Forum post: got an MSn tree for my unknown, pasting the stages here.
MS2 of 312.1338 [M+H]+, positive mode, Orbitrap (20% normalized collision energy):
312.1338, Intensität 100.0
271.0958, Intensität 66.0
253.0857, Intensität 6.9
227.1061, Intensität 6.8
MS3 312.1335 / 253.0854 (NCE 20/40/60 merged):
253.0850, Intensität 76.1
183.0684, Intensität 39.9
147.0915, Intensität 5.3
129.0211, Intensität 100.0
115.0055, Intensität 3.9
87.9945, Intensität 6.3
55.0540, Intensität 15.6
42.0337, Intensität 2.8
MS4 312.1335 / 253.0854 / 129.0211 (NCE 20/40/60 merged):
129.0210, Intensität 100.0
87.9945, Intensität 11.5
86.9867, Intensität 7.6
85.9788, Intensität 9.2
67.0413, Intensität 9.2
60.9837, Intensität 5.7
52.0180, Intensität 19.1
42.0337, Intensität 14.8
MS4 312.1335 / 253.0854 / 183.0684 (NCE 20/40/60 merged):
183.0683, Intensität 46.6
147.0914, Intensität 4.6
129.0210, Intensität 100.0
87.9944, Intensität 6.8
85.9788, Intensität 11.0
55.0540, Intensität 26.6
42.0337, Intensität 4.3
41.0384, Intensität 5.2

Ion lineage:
C12H19ClN7O+, minus CH5N3 gives C11H14ClN4O+
1. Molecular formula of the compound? C12H18ClN7O
2. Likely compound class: Pyrazines
3. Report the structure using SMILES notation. NC(N)=NC(=O)c1nc(Cl)c(N2CCCCCC2)nc1N
4. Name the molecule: n,n-hexamethyleneamiloride
